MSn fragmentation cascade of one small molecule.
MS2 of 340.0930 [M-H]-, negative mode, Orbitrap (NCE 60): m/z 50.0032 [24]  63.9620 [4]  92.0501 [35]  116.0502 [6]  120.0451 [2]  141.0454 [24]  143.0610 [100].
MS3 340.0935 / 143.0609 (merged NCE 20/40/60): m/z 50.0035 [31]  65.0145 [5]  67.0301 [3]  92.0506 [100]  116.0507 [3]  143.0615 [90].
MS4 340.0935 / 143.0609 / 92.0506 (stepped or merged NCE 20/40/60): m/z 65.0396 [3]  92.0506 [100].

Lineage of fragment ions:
C15H16F2N3O2S-, minus C6H9F2NO2S gives C9H7N2-, minus C3HN gives C6H6N-
Proposed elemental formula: C15H17F2N3O2S
What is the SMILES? C1CC(F)(F)CCC1NS(=O)(=O)c1cnn(-c2ccccc2)c1
